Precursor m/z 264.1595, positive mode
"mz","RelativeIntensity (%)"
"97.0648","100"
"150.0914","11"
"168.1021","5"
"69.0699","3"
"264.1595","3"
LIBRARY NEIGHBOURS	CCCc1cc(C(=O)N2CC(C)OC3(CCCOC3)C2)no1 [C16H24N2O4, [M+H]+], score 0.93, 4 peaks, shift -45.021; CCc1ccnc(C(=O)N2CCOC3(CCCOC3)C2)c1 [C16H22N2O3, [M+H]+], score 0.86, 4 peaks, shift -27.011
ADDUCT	[M+H]+
CANDIDATE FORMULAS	C15H21NO3 (+0.3 ppm), C8H21N7OS (-2.3 ppm), C10H22ClN5O (+3.6 ppm); 6 CHNOPSFCl formulas within 5 ppm
FORMULA	C15H21NO3
FRAGMENTS	168.1021 C9H14NO2+, 150.0914 C9H12NO+, 97.0648 C6H9O+
RDBE	6
GROUPS	amide; alcohol; methoxy; benzene ring
SMILES	COc1cc(CCO)ccc1NC(=O)C1CC1(C)C
INSTRUMENT	Orbitrap ID-X
COLLISION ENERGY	NCE 20%
